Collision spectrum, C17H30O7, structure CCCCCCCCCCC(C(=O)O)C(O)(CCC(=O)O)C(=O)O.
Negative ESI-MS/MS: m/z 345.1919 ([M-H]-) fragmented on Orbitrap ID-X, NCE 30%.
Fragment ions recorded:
m/z	intensité
101.0241	402
145.0139	999
239.2006	353
255.1953	119
265.1795	219
283.1900	73
327.1794	28
345.1898	46
